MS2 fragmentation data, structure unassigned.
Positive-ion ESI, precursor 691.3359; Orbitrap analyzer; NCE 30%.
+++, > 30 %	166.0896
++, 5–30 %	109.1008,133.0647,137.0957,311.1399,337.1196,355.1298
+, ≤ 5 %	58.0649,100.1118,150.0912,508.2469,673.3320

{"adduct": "[M+H]+", "formula": "C34H50N4O9S", "name": "Dalfopristin", "smiles": "CCN(CC)CCS(=O)(=O)C1CCN2C(=O)c3coc(n3)CC(=O)CC(O)C=C(C)C=CCNC(=O)C=CC(C)C(C(C)C)OC(=O)C12"}
